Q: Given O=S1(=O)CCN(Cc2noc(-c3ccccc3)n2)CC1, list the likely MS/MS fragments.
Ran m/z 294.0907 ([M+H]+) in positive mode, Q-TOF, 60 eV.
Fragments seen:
77.0395  25; 82.0658  30; 83.0737  24; 90.9857  2; 104.0171  12; 105.0335  5; 120.0114  19; 148.0431  100
CCS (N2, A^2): 167.6
